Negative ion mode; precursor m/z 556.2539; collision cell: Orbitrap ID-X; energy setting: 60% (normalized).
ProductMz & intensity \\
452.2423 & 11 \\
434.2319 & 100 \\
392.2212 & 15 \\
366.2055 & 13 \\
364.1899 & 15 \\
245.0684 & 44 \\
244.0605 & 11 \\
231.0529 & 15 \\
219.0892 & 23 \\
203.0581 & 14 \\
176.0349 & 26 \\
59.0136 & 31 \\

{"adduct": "[M-H]-", "candidate_formulas": "C30H39NO9 (-2.3 ppm), C27H42ClFN3O4P (+4.7 ppm), C21H44ClN7O4S2 (+4.9 ppm); 162 CHNOPSFCl formulas within 5 ppm", "formula": "C30H39NO9", "precursor_ion": "C30H38NO9-", "fragments": "434.2319 C27H32NO4-, 392.2212 C25H30NO3-, 364.1899 C23H26NO3-, 176.0349 C9H6NO3-, 59.0136 C2H3O2-", "rdbe": "12", "class": "Organic acids and derivatives > Carboxylic acids and derivatives > Amino acids, peptides, and analogues", "groups": "carboxylic acid; ester; lactam; phenol; benzene ring", "smiles": "O(C(C)=O)C1CCC2(C)C(CCC(C)C23Cc2c(O)cc4c(c2O3)CN(C(CCC(=O)O)C(=O)O)C4=O)C1(C)C"}
